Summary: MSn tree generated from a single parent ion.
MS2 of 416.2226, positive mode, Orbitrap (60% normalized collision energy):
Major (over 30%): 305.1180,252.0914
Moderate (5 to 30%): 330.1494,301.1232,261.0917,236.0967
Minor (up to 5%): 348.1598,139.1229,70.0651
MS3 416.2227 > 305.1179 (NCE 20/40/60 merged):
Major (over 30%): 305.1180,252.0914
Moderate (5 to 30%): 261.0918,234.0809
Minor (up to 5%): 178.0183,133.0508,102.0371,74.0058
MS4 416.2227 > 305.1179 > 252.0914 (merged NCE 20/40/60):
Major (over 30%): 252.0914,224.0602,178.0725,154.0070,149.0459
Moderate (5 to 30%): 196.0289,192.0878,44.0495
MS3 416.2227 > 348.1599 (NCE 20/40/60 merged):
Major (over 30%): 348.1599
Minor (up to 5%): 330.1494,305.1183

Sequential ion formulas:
C20H30N7OS+ -(C7H13N)-> C13H17N6OS+ -(C3H3N)-> C10H14N5OS+
C20H30N7OS+ -(C5H8)-> C15H22N7OS+
adduct	[M+H]+
formula	C20H29N7OS
name	4-[6-(4-CYCLOPENTYLPIPERAZINE-1-CARBONYL)-2-METHYL-2H-PYRAZOLO[3,4-D]PYRIMIDIN-4-YL]THIOMORPHOLINE
smiles	Cn1cc2c(N3CCSCC3)nc(C(=O)N3CCN(C4CCCC4)CC3)nc2n1
